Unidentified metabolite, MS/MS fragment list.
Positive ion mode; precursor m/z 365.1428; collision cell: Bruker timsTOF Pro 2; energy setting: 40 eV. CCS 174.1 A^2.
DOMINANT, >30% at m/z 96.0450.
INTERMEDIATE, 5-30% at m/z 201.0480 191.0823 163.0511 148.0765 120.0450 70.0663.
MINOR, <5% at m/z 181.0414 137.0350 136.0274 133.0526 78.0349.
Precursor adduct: [M+H]+. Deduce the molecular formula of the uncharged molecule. C17H18F2N4O3. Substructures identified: urea; pyridine; pyrrolidine. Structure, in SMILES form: O=C(Nc1cccnc1OCC(F)F)N1CCC(Oc2cccnc2)C1. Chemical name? N-[2-(2,2-difluoroethoxy)pyridin-3-yl]-3-(pyridin-3-yloxy)pyrrolidine-1-carboxamide.
